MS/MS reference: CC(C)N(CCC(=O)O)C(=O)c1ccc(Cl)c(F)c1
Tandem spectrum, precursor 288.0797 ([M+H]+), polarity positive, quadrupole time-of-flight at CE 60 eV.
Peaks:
MZ | RA % | annotation
---: | ---: | ---:
74.0158 | 5 | 
93.0137 | 3 | C6H2F+
94.0219 | 2 | C6H3F+
108.9844 | 28 | C6H2Cl+
128.9906 | 100 | C6H3ClF+
156.9910 | 53 | 
